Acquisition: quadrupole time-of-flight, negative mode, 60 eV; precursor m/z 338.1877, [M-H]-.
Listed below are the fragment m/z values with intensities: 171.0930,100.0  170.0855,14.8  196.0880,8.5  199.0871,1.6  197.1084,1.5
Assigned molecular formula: C20H25N3O2. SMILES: Cc1cccc(-c2nc(C(=O)N3CCOCC3CC3CC3)c(C)[nH]2)c1.
